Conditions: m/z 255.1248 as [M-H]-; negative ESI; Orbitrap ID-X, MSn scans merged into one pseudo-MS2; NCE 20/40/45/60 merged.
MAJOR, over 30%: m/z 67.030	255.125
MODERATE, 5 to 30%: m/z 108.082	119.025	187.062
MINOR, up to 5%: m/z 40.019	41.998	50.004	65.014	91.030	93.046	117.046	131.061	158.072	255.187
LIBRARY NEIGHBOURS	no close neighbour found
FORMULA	C14H16N4O
SMILES	O=C(Nc1ccncc1)c1ccnn1C1CCCC1
